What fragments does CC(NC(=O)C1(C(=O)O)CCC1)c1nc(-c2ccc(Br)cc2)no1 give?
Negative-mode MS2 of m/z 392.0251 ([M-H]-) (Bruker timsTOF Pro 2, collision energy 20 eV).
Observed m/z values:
m/z, intensité
98.061, 6
140.073, 7
149.072, 5
167.082, 6
248.966, 2
305.029, 2
348.035, 100
CCS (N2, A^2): 193.5
